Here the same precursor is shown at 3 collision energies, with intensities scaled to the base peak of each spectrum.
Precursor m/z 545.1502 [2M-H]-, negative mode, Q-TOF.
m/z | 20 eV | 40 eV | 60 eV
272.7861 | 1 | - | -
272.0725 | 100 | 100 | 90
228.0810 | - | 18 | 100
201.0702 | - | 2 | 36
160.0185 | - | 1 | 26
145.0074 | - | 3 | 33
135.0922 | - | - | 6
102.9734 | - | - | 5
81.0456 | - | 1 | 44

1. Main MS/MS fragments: 228.0810 C9H14N3O2S-, 201.0702 C8H13N2O2S-, 160.0185 C4H6N3O2S-, 145.0074 C4H5N2O2S-, 81.0456 C4H5N2-
2. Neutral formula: C10H15N3O4S
3. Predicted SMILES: Cn1cc(S(=O)(=O)N2CCC(C(=O)O)CC2)cn1
